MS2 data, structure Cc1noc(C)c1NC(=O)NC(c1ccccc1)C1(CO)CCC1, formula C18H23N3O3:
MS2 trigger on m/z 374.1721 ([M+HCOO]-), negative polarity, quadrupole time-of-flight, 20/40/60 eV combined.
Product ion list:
mz 83.051 abund 411 [C5H7O-]
mz 216.103 abund 999 [C13H14NO2-]
mz 287.140 abund 95 [C16H19N2O3-]
mz 328.168 abund 454 [C18H22N3O3-]
